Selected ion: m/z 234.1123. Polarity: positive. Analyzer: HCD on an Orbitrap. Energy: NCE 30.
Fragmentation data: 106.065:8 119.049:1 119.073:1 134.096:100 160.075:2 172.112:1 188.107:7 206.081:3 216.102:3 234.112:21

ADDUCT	[M+H]+
FORMULA	C13H15NO3
GROUPS	carboxylic acid, lactam, benzene ring
SMILES	O=C1CC(C(=O)O)CN1c1ccccc1CC
